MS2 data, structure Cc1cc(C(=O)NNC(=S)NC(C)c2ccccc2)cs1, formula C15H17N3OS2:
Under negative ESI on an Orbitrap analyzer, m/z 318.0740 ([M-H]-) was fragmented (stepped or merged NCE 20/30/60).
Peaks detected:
(318.0729, 22%),
(284.0854, 10%),
(231.0597, 10%),
(196.9838, 4%),
(179.0149, 18%),
(155.0276, 100%),
(97.0111, 3%),
(71.9781, 5%),
(57.0088, 8%),
(41.9981, 2%)
